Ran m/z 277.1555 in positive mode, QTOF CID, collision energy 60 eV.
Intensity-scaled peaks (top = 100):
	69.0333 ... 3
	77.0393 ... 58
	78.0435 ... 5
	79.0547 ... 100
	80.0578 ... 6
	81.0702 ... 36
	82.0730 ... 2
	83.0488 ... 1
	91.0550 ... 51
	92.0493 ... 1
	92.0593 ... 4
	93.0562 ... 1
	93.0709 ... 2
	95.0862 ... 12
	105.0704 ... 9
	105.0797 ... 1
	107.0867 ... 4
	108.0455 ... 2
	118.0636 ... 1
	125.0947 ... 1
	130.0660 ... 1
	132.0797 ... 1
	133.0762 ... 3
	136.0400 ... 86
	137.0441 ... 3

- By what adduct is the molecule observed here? [M+H]+
- Which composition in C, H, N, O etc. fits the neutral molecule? C15H20N2O3
- Structure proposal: O=C(NC1CCOC12CCCC2)c1cc(C2CC2)on1
- What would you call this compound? 5-cyclopropyl-N-{1-oxaspiro[4.4]nonan-4-yl}-1,2-oxazole-3-carboxamide
